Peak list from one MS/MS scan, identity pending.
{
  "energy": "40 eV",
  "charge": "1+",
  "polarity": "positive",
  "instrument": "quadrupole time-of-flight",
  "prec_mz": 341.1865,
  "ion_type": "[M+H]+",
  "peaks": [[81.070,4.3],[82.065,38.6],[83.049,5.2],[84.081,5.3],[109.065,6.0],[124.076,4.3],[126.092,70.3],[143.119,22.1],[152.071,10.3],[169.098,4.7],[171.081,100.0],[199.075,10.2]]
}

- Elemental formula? C20H24N2O3
- Structure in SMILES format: NC(=O)CC1CCN(C(=O)Cc2coc3cc4c(cc23)CCC4)CC1
